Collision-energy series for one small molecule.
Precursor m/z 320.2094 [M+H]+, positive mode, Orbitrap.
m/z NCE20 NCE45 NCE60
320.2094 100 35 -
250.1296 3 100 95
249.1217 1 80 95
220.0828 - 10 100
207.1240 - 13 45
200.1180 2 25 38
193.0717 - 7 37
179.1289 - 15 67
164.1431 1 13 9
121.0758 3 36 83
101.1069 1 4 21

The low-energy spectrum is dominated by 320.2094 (C16H26N5O2+), the high-energy spectrum by 220.0828 (C9H10N5O2+).
{"fragments": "250.1296 C11H16N5O2+; 249.1217 C11H15N5O2+; 220.0828 C9H10N5O2+; 207.1240 C10H15N4O+; 193.0717 C8H9N4O2+; 179.1289 C9H15N4+", "formula": "C16H25N5O2", "smiles": "CCCCCn1c(N2CCCCC2)nc2c1c(=O)[nH]c(=O)n2C"}
